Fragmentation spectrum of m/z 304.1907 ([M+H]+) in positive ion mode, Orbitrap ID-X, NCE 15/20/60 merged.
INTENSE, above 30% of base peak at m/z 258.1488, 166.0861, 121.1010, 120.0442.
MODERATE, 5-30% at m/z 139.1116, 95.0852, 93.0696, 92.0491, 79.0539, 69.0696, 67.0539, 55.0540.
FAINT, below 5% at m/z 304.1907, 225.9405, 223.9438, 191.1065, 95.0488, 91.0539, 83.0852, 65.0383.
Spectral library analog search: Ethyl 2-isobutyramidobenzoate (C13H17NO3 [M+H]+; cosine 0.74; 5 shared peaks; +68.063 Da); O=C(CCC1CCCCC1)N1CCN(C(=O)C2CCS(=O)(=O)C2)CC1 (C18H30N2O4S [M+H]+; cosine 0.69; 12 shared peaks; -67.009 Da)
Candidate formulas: C18H25NO3 (-0.1 ppm), C8H23F2N7O3 (+1.3 ppm), C13H25F4NO2 (+4.2 ppm); 8 CHNOPSFCl formulas within 5 ppm
What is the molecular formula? C18H25NO3
Assigned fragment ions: 258.1488 C16H20NO2+, 166.0861 C9H12NO2+, 121.1010 C9H13+, 120.0442 C7H6NO+, 93.0696 C7H9+, 79.0539 C6H7+, 69.0696 C5H9+, 67.0539 C5H7+
Q: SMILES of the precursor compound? CCOC(=O)c1ccccc1NC(=O)CCC1CCCCC1
